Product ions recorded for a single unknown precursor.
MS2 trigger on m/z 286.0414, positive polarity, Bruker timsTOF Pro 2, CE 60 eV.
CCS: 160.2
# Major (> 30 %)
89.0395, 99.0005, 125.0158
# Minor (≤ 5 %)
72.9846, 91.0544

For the [M+H]+ case the neutral comes to 286.0414 - 1.0073 = 285.0341 Da.
44 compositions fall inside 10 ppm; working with C11H12ClN3O2S (+0.9 ppm; RDBE 7).
Identify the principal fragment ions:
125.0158 C7H6Cl+, loss of C4H7N3O2S; chlorobenzyl
91.0544 C7H7+, loss of C4H6ClN3O2S; benzyl/tropylium
89.0395 C7H5+, loss of C4H8ClN3O2S
Likely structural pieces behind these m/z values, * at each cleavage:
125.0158 *Cc1c(*)cccc1Cl
Output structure COc1cccc(Cl)c1Cn1cnnc1S(C)=O, formula C11H12ClN3O2S.
